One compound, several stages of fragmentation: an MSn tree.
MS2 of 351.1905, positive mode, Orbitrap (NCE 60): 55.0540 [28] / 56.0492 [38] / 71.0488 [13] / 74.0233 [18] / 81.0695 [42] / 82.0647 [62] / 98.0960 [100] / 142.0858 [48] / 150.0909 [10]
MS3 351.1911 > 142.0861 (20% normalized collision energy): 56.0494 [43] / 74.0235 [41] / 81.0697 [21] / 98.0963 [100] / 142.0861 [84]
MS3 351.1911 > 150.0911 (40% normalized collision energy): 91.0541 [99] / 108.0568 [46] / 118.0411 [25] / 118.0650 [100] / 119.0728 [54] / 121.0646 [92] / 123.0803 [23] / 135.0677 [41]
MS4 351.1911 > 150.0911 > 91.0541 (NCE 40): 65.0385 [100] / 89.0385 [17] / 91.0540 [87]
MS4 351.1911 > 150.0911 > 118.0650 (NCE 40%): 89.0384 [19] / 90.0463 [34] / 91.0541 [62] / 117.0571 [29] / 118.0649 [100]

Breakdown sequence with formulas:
C18H27N2O5+ -(C11H15NO3)-> C7H12NO2+
C18H27N2O5+ -(C9H15NO4)-> C9H12NO+ -(C2H5NO)-> C7H7+
C18H27N2O5+ -(C9H15NO4)-> C9H12NO+ -(CH4O)-> C8H8N+
ADDUCT	[M+H]+
FORMULA	C18H26N2O5
SMILES	COc1cccc(C(CNC(=O)N2CCC(C)(C(=O)O)CC2)OC)c1
